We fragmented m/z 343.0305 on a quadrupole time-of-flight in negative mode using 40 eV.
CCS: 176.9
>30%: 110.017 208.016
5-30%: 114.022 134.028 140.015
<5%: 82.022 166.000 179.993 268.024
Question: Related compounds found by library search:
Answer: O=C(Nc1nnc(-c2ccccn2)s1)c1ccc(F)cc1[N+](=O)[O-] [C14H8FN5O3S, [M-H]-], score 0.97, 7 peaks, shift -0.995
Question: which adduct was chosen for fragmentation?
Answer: [M-H]-
Question: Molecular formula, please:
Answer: C15H9FN4O3S
Question: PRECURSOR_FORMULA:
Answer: C15H8FN4O3S-
Question: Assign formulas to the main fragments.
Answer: 140.015 C6H3FNO2-
Question: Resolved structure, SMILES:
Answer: O=C(Nc1nnc(-c2ccccc2)s1)c1ccc(F)cc1[N+](=O)[O-]
